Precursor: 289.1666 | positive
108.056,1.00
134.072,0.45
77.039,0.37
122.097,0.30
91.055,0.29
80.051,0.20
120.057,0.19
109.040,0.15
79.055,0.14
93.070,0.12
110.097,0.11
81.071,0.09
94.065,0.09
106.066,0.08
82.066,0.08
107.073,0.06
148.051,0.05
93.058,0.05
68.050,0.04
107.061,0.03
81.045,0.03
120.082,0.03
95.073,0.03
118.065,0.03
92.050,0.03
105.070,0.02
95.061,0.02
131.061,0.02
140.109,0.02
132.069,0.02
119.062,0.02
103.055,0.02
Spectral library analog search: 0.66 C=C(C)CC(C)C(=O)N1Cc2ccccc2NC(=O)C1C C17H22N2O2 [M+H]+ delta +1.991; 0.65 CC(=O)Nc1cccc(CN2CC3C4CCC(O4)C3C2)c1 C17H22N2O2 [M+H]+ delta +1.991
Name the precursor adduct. [M+H]+
Candidate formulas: C15H20N4O2 (+2.4 ppm), C15H28OS2 (+4.0 ppm), C14H24O6 (+7.1 ppm), C12H24N4O2S (-9.3 ppm); 15 CHNOPSFCl formulas within 10 ppm
Which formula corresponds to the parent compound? C15H20N4O2
Assigned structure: c1(-c2cc(CN3CCC(O)(C4CC4)C3)on2)cnn(C)c1
Instrument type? Bruker timsTOF Pro 2
Collision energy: 60 eV
Collision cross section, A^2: 176.0
